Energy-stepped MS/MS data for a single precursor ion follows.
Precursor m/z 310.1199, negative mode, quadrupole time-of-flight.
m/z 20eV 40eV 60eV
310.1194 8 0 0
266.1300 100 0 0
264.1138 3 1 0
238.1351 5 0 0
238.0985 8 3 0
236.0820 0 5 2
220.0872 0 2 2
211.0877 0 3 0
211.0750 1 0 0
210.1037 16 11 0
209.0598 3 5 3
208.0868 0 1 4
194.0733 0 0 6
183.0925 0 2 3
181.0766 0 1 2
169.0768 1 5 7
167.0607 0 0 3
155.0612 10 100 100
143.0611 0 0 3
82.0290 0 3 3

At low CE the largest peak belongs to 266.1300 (C16H16N3O-); by high CE, 155.0612 (C10H7N2-) is largest.
Adduct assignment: [M-H]-
Major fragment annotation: 266.1300 C16H16N3O-; 210.1037 C13H12N3-; 155.0612 C10H7N2-
Best-fit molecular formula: C17H17N3O3
Proposed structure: O=C(O)CN(C(=O)c1cnc(-c2ccccc2)nc1)C1CCC1
